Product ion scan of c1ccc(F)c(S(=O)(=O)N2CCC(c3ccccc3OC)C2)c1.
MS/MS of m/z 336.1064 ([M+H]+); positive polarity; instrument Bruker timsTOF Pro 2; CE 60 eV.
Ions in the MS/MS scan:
DOMINANT (over 30%): 91.054 [C7H7+],95.030 [C6H4F+]
INTERMEDIATE (5 to 30%): 75.023 [C6H3+],77.039 [C6H5+],103.055 [C8H7+],121.065 [C8H9O+],123.035 [C3H9NO2S+],128.063 [C10H8+],129.070 [C10H9+],131.050 [C9H7O+],145.065 [C10H9O+],146.072 [C10H10O+]
CCS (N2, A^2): 166.8
